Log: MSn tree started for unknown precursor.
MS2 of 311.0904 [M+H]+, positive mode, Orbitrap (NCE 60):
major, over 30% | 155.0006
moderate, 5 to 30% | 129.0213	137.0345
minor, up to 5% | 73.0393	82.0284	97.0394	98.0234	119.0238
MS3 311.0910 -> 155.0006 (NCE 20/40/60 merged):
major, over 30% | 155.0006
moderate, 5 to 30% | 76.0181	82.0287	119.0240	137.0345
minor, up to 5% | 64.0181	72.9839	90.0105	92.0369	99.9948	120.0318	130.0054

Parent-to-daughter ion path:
C13H16ClN4O3+ -(C7H12N2O2)-> C6H4ClN2O+
Composition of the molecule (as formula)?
C13H15ClN4O3
Resolved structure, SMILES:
c1ncc(Cl)cc1NC(=O)NC1CC(=O)N(C(C)C)C1=O
